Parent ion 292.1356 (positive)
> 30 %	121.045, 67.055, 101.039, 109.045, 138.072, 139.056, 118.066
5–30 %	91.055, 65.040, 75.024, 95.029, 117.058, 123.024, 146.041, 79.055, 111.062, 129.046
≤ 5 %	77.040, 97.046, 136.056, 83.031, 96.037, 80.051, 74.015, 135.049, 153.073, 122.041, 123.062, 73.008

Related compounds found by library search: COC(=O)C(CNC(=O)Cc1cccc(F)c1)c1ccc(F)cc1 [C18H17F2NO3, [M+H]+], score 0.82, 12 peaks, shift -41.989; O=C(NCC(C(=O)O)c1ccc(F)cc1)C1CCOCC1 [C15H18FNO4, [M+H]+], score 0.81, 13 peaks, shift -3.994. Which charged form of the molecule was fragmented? [M+H]+. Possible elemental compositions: C9H18FN7OS (+1.9 ppm), C14H15F2N5 (-4.2 ppm), C16H18FNO3 (+4.3 ppm), C11H19ClFN5O (+7.2 ppm); 21 CHNOPSFCl formulas within 10 ppm. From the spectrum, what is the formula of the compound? C16H18FNO3. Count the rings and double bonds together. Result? 8. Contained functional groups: ester; amide; methoxy; benzene ring; aryl fluoride. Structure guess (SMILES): COC(=O)C(CNC(=O)C1CC=CC1)c1ccc(F)cc1. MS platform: Bruker timsTOF Pro 2. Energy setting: 60 eV.
